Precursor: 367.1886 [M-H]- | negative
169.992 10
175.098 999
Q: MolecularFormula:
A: C19H24N6O2
Q: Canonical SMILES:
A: CC(C)c1nnc2ccc(NC(=O)CCc3nc(C4CCCC4)no3)cn12
Q: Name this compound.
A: 3-(3-cyclopentyl-1,2,4-oxadiazol-5-yl)-N-[3-(propan-2-yl)-[1,2,4]triazolo[4,3-a]pyridin-6-yl]propanamide
Q: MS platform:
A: Bruker timsTOF Pro 2
Q: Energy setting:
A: 60 eV
Q: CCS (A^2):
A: 221.1
